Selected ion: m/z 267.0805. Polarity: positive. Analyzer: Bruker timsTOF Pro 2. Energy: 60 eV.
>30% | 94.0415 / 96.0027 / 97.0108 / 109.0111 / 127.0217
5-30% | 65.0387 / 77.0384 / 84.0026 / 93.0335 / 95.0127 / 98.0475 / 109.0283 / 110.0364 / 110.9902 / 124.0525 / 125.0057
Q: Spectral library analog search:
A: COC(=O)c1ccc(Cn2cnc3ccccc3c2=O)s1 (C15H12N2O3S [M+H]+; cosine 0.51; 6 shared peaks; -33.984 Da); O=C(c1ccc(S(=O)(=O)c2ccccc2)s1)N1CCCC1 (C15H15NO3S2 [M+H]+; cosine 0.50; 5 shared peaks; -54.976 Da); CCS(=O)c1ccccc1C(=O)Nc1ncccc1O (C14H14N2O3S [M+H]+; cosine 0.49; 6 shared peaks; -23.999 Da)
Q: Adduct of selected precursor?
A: [M+H]+
Q: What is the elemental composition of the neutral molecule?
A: C12H14N2O3S
Q: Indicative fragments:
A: 77.0384 = phenyl
Q: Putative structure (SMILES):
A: c1cc(SCc2nnc(C)o2)cc(OC)c1OC
